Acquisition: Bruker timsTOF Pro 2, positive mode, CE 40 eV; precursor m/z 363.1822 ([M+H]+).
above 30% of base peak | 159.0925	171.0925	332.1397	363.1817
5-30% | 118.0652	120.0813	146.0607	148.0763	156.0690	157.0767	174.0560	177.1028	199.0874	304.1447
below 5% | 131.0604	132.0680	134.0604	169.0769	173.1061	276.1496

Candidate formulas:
C18H31FO2S2 (-0.1 ppm), C21H22N4O2 (+1.8 ppm), C11H28F2N6OS2 (+4.2 ppm), C12H29F2N4O2PS (+8.9 ppm), C11H26N10S2 (-9.4 ppm); 67 CHNOPSFCl formulas within 10 ppm
From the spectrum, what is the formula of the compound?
C21H22N4O2
Candidate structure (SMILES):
O=C(NC)c1cccc(NC(=O)Cn2c(C3CC3)nc3ccccc32)c1C
